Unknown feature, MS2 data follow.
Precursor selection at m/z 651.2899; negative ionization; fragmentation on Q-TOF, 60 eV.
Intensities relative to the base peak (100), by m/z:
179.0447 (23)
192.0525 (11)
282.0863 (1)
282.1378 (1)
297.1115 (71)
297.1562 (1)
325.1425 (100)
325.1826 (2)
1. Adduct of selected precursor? [2M-H]-
2. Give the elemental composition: C16H18N6O2
3. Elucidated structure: Cn1c(=O)[nH]c(=O)c2nc(NCC3(c4ccccn4)CCC3)[nH]c21
4. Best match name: 3-methyl-8-({[1-(pyridin-2-yl)cyclobutyl]methyl}amino)-2,3,6,9-tetrahydro-1H-purine-2,6-dione
